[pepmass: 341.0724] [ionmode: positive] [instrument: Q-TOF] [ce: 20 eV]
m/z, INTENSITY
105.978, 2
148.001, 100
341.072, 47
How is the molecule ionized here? [M+H]+
Formulas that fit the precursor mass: C15H14ClF5O (-0.6 ppm), C8H8F4N8O3 (-1.3 ppm), C13H19ClF2N2S2 (+1.5 ppm), C11H15F3N4OS2 (+3.5 ppm), C9H6F6N8 (+9.3 ppm); 117 CHNOPSFCl formulas within 10 ppm
Provide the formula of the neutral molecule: C11H15F3N4OS2
Fragment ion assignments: 148.001 C5HF3NO+
Proposed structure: CSc1nsc(NC(=O)NC2CCCC(C(F)(F)F)C2)n1
